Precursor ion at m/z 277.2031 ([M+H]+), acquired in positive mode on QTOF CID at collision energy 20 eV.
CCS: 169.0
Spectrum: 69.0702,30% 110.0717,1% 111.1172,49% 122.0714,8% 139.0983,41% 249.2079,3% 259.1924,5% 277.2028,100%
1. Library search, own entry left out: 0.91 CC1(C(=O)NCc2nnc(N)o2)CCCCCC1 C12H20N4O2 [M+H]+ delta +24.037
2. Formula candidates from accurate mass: C15H24N4O (+2.9 ppm), C13H29N2O2P (-3.0 ppm), C14H29ClN2O (-3.7 ppm), C14H28O5 (+7.8 ppm), C12H28N4OS (-9.3 ppm); 8 CHNOPSFCl formulas within 10 ppm
3. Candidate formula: C15H24N4O
4. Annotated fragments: 259.1924 C15H23N4+; 139.0983 C6H11N4+; 122.0714 C6H8N3+; 111.1172 C8H15+; 69.0702 C5H9+
5. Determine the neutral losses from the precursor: H2O (water) to 259.1924
6. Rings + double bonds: 6
7. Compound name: N-[(4-cyclopropyl-4H-1,2,4-triazol-3-yl)methyl]-1-(2-methylpropyl)cyclobutane-1-carboxamide
8. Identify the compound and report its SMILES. CC(C)CC1(C(=O)NCc2nncn2C2CC2)CCC1
